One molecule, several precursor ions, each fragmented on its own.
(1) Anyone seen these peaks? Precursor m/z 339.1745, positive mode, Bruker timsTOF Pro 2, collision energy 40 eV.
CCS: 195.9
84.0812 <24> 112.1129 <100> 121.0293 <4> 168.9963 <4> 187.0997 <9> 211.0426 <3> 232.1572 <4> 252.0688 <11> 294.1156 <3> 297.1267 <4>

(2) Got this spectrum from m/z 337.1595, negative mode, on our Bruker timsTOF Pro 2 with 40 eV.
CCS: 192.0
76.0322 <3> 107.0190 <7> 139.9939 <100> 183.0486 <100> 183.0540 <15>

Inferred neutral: 338.1672 from 339.1745 as [M+H]+, 338.1668 from 337.1595 as [M-H]-
1. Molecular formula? C17H26N2O3S
2. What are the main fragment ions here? from the [M-H]- precursor, 183.0486 C9H11O2S-; 139.9939 C6H4O2S-; 107.0190 C3H7O2S-; 76.0322 C6H4-
3. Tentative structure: CCN1CCCC(NC(=O)c2ccc(S(=O)(=O)C(C)C)cc2)C1
